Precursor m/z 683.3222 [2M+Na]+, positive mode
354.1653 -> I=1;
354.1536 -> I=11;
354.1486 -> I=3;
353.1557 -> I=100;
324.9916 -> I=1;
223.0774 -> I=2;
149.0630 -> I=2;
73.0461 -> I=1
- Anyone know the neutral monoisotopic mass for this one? 330.1667
- Which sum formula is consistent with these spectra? C15H21F3N4O
- Best-matching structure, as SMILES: O=C(NCCc1nnc2n1CCC2)C1CCCCC1C(F)(F)F
- MS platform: Bruker timsTOF Pro 2
- Collision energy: 60 eV
- CCS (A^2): 244.0
